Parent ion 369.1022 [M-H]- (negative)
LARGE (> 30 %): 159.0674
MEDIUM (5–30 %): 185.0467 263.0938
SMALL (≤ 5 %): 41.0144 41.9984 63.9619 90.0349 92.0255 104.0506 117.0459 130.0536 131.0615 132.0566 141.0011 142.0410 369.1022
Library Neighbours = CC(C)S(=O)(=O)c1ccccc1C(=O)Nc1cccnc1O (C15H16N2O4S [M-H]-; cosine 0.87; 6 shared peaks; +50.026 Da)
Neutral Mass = 370.1100
Formula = C18H18N4O3S
Smiles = CC(C)S(=O)(=O)c1ccccc1C(=O)Nc1cccc(-c2ncn[nH]2)c1
Instrument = Orbitrap ID-X, MSn scans merged into one pseudo-MS2
Collision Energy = NCE 20/30/40/60 merged
